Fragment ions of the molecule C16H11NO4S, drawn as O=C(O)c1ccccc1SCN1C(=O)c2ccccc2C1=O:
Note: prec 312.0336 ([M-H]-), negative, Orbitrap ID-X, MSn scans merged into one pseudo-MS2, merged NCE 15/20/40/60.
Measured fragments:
41.9984|0.387
109.0117|0.381
146.0245|1.000
164.0172|0.166
268.0432|0.050
312.0326|0.040
